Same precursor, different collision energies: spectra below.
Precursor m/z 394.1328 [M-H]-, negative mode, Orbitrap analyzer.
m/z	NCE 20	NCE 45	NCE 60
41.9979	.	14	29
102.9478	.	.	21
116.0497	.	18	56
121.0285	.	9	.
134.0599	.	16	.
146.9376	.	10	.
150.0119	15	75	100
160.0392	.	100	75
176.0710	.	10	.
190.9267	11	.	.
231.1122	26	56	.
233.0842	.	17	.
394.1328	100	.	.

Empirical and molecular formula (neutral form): C20H21N5O2S
Output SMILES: O=C(CNC(=O)c1ccccc1)NC1CCN(c2nc3cccnc3s2)CC1
